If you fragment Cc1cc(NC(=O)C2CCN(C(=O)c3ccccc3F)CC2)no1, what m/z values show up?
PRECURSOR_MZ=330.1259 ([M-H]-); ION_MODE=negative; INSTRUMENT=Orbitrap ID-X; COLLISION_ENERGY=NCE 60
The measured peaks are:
High (>30%) at m/z 96.0323 [C4H4N2O-] / 274.0993 [C14H13FN3O2-] / 97.0402 [C4H5N2O-].
Mid (5-30%) at m/z 41.9980 [CNO-] / 41.0140 / 82.0293 [C4H4NO-] / 95.0295.
